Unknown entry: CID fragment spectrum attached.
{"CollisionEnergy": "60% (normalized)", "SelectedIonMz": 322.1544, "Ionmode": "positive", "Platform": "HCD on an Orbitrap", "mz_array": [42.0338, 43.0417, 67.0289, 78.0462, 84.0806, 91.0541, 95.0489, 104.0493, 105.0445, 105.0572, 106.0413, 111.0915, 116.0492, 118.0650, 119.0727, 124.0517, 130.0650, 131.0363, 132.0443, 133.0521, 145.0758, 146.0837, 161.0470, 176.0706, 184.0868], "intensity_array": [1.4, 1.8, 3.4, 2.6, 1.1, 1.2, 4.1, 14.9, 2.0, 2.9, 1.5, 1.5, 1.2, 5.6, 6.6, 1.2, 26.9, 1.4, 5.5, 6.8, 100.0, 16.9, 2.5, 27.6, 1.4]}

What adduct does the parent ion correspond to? [M+H]+. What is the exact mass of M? 321.1477. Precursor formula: C19H20N3O2+. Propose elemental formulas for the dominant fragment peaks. 176.0706 C10H10NO2+; 146.0837 C9H10N2+; 145.0758 C9H9N2+; 130.0650 C9H8N+; 104.0493 C7H6N+. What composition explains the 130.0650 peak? C9H8N+. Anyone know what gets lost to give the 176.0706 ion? C9H10N2. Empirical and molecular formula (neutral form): C19H19N3O2. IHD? 12. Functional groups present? methoxy, nitrile, benzene ring. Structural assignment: COc1ccc(C(C#N)N2CCC(c3ccccc3)=N2)cc1OC. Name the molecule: (3,4-dimethoxyphenyl)(3-phenyl-4,5-dihydro-1H-pyrazol-1-yl)acetonitrile.
